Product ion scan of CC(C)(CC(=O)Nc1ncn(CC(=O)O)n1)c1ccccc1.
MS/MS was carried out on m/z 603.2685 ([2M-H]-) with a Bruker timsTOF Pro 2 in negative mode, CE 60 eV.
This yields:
data = [
    (176.107, 100),
    (97.053, 97),
    (201.104, 36),
    (201.098, 9),
    (68.026, 8),
    (159.081, 8),
    (159.078, 6)
]
Collision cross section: 245.3
